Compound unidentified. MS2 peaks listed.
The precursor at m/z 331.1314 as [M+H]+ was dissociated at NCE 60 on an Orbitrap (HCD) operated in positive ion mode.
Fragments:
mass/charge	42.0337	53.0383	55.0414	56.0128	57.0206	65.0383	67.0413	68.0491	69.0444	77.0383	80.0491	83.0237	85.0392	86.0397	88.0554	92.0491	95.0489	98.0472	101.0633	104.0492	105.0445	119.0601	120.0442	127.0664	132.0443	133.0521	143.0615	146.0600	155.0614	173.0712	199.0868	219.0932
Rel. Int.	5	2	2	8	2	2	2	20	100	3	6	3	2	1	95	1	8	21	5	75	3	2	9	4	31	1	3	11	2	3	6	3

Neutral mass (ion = [M+H]+): 331.1314 - 1.0073 = 330.1241 Da.
Mass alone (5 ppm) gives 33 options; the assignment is C15H15FN6O2, error +0.2 ppm, RDBE 11.
Interpretation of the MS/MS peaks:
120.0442 C7H6NO+, loss of C8H10FN5O
88.0554 C4H7FN+, loss of C11H9N5O2
69.0444 C3H5N2+, loss of C12H11FN4O2
68.0491 C4H6N+, loss of C11H10FN5O2
56.0128 C2H2NO+, loss of C13H14FN5O
These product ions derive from Cc1noc(C2CC(F)CN2C(=O)Cn2nnc3ccccc32)n1, molecular formula C15H15FN6O2.
